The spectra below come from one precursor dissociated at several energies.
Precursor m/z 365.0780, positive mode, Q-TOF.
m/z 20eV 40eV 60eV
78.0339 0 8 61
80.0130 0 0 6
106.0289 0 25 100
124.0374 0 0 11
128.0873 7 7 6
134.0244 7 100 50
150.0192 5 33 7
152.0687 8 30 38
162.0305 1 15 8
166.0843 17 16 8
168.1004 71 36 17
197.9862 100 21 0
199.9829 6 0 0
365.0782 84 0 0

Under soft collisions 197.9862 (C7H4NO4S+) leads; under hard collisions 106.0289 (C6H4NO+) leads.
1. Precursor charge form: [M+H]+
2. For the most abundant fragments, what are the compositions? 197.9862 C7H4NO4S+; 168.1004 C7H13F3N+; 166.0843 C7H11F3N+; 152.0687 C6H9F3N+; 124.0374 C4H5F3N+; 106.0289 C6H4NO+
3. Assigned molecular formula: C14H15F3N2O4S
4. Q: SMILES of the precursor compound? CC1C(C(F)(F)F)CCCN1S(=O)(=O)c1ccc2[nH]c(=O)oc2c1
5. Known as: 6-{[2-methyl-3-(trifluoromethyl)piperidin-1-yl]sulfonyl}-2,3-dihydro-1,3-benzoxazol-2-one
